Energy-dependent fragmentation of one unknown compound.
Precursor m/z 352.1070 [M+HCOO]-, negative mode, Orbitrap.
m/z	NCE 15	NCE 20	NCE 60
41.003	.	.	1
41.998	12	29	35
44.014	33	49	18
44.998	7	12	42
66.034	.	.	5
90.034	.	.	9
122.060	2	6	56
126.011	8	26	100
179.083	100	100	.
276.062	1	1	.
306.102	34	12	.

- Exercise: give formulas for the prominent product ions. 306.102 C15H17ClN3O2-; 179.083 C9H11N2O2-; 122.060 C7H8NO-; 44.014 CH2NO-; 41.998 CNO-
- Formula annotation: C15H18ClN3O2
- Putative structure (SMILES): Cn1cccc1C(O)CCNC(=O)Nc1ccccc1Cl
